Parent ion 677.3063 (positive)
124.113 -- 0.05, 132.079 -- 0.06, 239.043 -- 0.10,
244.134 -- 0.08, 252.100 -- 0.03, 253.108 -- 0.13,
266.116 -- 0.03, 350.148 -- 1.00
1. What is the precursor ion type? [2M+Na]+
2. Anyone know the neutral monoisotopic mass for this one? 327.1583
3. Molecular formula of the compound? C18H21N3O3
4. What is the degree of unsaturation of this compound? 10
5. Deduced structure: C1CC2CN(C(=O)c3ccccc3OCc3noc(C)n3)CC2C1
6. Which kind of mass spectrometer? Bruker timsTOF Pro 2
7. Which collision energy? 60 eV
8. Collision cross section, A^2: 251.2
